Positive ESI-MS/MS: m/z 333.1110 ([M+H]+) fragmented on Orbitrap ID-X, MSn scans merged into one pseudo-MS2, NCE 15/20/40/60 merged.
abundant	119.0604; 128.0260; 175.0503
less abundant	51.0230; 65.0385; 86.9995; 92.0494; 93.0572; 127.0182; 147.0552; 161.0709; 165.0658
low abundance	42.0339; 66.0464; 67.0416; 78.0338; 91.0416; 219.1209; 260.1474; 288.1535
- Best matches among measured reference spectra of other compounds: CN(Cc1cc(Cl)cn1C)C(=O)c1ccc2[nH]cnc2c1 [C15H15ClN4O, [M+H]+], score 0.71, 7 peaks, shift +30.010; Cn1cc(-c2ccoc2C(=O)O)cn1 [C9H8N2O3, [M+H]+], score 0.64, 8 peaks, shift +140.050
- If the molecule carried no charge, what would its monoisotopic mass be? 332.1040
- Predicted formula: C16H17ClN4O2
- Top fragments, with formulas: 175.0503 C9H7N2O2+; 128.0260 C6H7ClN+; 119.0604 C7H7N2+
- Best-matching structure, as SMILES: [nH]1c(=O)n(C)c2cc(C(=O)N(C)Cc3cc(Cl)cn3C)ccc12
- Which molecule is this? N-[(4-chloro-1-methyl-1H-pyrrol-2-yl)methyl]-N,3-dimethyl-2-oxo-2,3-dihydro-1H-1,3-benzodiazole-5-carboxamide
